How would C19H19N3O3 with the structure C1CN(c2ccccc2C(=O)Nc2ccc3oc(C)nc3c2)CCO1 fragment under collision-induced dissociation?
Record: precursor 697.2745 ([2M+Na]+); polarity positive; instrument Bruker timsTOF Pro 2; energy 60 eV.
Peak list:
S, > 30 % at m/z 360.1316 [C19H19N3NaO3+].
M, 5–30 % at m/z 96.0789 [C4H11NNa+].
CCS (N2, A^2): 251.5
